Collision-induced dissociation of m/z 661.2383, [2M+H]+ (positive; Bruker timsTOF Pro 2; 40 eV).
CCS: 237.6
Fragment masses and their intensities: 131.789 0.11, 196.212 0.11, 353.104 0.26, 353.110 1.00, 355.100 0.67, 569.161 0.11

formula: C15H20ClFN2O3
